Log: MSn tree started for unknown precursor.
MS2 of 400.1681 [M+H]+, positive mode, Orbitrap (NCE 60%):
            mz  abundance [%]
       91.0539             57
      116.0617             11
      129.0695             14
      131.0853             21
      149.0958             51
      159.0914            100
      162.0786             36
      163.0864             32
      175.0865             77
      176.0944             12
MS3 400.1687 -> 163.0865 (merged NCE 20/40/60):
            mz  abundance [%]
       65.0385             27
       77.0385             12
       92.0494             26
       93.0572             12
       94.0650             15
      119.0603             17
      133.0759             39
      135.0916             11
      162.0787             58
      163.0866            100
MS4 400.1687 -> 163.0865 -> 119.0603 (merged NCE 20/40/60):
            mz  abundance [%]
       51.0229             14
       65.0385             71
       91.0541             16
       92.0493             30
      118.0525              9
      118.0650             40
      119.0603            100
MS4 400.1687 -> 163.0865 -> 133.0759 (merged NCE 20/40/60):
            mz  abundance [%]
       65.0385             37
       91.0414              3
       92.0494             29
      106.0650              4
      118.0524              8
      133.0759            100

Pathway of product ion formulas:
C21H26N3O3S+ -(C12H15NO2S)-> C9H11N2O+ -(C2H4O)-> C7H7N2+
C21H26N3O3S+ -(C12H15NO2S)-> C9H11N2O+ -(CH2O)-> C8H9N2+
formula: C21H25N3O3S
smiles: Cc1nn(CCNS(=O)(=O)c2ccc3c(c2)CCCC3)c(C)c1-c1ccco1
